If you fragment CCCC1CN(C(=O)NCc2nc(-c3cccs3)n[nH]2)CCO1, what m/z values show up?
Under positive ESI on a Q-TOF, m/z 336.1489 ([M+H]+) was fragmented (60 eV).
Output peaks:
strong (>30%): 110.0064
medium (5-30%): 109.0110 130.1230 136.0218 164.0285
weak (<5%): 70.0294 74.0605
CCS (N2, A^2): 184.2
